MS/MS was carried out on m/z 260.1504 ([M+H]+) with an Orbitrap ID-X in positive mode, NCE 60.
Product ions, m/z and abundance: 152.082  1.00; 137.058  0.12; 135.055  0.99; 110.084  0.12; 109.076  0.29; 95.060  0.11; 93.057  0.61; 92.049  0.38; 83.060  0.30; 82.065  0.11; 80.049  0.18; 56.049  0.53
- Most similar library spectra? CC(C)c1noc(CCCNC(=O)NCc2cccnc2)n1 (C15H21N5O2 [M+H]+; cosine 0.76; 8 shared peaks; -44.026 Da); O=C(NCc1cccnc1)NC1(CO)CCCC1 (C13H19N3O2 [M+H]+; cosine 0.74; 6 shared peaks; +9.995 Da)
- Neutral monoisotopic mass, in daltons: 259.1433
- Formula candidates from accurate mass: C13H17N5O (-0.7 ppm), C13H25NS2 (+1.1 ppm), C12H21NO5 (+4.4 ppm); 4 CHNOPSFCl formulas within 5 ppm
- Formula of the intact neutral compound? C13H17N5O
- Which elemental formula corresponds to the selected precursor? C13H18N5O+
- What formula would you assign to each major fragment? 152.082 C7H10N3O+; 135.055 C7H7N2O+; 109.076 C6H9N2+; 93.057 C6H7N+; 92.049 C6H6N+
- Which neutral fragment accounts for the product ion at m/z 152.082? C6H8N2
- Groups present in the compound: urea, pyridine, pyrazole
- Compound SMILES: N(C(=O)NCc1cccnc1)c1c(C)nn(C)c1C
